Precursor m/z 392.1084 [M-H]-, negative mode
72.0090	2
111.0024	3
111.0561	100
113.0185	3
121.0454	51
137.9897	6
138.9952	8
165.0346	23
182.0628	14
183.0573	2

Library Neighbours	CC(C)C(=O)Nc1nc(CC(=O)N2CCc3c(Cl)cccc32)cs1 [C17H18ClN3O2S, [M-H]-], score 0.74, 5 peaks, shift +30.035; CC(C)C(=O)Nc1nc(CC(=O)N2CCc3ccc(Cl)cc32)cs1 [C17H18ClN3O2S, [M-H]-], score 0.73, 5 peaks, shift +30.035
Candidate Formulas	C18H20FN3O4S (-0.5 ppm), C12H28ClN3O5S2 (-0.5 ppm), C11H24ClN3O10 (+1.7 ppm), C15H18F3N3O6 (+2.3 ppm), C17H15N9OS (+9.3 ppm); 147 CHNOPSFCl formulas within 10 ppm
Formula	C18H20FN3O4S
Smiles	CC(C)C(=O)Nc1nc(CC(=O)NC(Cc2ccc(F)cc2)C(=O)O)cs1
Instrument	Bruker timsTOF Pro 2
Collision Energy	60 eV
Ccs	203.9
